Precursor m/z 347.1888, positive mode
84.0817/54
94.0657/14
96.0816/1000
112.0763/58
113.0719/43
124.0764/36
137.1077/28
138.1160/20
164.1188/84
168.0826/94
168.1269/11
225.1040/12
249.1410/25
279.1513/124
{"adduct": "[M+H]+", "formula": "C18H23FN4O2", "smiles": "O=C(CN1CCCC1Cn1cccn1)NCCOc1cccc(F)c1", "instrument": "Bruker timsTOF Pro 2", "collision_energy": "40 eV", "ccs": "180.3"}
